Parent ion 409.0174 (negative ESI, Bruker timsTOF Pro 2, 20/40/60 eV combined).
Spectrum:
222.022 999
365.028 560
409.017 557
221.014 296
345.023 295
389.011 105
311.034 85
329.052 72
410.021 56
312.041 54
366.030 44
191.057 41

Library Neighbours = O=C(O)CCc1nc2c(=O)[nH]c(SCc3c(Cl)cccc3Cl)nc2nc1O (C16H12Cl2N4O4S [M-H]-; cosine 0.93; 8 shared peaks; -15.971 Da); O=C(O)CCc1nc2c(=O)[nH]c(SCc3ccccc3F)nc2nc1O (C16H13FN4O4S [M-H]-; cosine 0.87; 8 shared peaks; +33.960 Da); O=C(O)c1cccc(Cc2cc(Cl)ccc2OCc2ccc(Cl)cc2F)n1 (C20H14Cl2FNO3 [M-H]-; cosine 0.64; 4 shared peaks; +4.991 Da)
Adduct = [M-H]-
Neutral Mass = 410.0252
Candidate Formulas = C16H12ClFN4O4S (-1.2 ppm), C16H9ClF6N2O2 (-2.4 ppm), C13H7FN6O9 (-2.9 ppm), C12H16FN4O5PS2 (-9.0 ppm); 281 CHNOPSFCl formulas within 10 ppm
Formula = C16H12ClFN4O4S
Neutral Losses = FH (hydrogen fluoride) to 389.011; CO2 (carbon dioxide) to 365.028
Groups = carboxylic acid, thioether, benzene ring, pyrimidine, aryl fluoride, aryl chloride
Smiles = n1c(SCc2c(F)cccc2Cl)[nH]c(=O)c2nc(CCC(=O)O)c(O)nc12
